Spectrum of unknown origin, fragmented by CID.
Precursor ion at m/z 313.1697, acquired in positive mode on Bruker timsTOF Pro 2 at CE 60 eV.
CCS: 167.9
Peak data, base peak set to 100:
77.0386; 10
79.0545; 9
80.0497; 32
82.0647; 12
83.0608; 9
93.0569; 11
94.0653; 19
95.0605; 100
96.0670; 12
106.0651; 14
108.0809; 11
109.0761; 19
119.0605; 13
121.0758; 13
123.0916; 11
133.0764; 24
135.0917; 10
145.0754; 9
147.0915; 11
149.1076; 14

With [M+H]+ as the ion type, we get M = 313.1697 - 1.0073 = 312.1624.
Taking C14H24N4O2S from the 28 candidates at 10 ppm (+1.4 ppm error, RDBE 5).
Annotated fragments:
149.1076 C9H13N2+, loss of C5H12N2O2S
133.0764 C8H9N2+, loss of C6H16N2O2S
109.0761 C6H9N2+, loss of C8H16N2O2S
106.0651 C7H8N+, loss of C7H17N3O2S
95.0605 C5H7N2+, loss of C9H18N2O2S
94.0653 C6H8N+, loss of C8H17N3O2S
80.0497 C5H6N+, loss of C9H19N3O2S
Structural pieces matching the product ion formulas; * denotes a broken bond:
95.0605 *C(*)c1ccnn1C
94.0653 *CCCN(*)C1CC1
80.0497 *CCN(*)C1CC1
Taken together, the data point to Cn1nccc1C1C(CNS(C)(=O)=O)CCCN1C1CC1 (C14H24N4O2S).
